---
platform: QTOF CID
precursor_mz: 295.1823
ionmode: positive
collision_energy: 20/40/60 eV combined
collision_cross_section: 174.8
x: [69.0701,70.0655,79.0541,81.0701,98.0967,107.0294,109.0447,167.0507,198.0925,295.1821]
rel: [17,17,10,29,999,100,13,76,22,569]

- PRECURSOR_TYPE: [M+H]+
- Neutral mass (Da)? 294.1744
- What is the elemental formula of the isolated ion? C16H24FN2O2+
- Give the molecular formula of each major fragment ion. 167.0507 C9H8FO2+; 107.0294 C7H4F+; 98.0967 C6H12N+
- Write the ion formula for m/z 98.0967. C6H12N+
- Which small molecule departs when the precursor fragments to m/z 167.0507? C7H16N2
- What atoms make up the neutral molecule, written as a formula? C16H23FN2O2
- Rings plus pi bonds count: 6
- Identify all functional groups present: amide, methoxy, secondary amine, benzene ring, aryl fluoride
- Structure, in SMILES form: O=C(c1ccc(COC)c(F)c1)N(C)C1CCCNCC1
